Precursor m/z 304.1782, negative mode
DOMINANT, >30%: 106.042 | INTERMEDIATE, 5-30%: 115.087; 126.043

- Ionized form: [M-H]-
- Neutral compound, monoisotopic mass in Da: 305.1852
- Anyone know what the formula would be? C15H23N5O2
- Annotated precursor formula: C15H22N5O2-
- Label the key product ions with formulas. 115.087 C5H11N2O-, 106.042 C5H4N3-
- How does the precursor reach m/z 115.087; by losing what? C10H11N3O
- Proposed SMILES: N(C(=O)NC(C)C(=O)NCC)c1cc(C#N)cn1C(C)(C)C
- MS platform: Bruker timsTOF Pro 2
- Which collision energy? 60 eV
- Collision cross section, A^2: 180.3
